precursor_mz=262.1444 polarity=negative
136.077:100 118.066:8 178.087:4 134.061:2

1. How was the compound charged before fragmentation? [M-H]-
2. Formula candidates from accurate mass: C13H23F2NS (-1.0 ppm), C10H22ClN5O (+1.5 ppm), C15H21NO3 (-1.8 ppm), C8H21N7OS (-4.4 ppm); 9 CHNOPSFCl formulas within 10 ppm
3. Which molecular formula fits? C15H21NO3
4. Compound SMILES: C(C(=O)Nc1ccc(CCO)cc1)C1(O)CCCC1
5. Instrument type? Bruker timsTOF Pro 2
6. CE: stepped 20/40/60 eV
7. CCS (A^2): 169.1
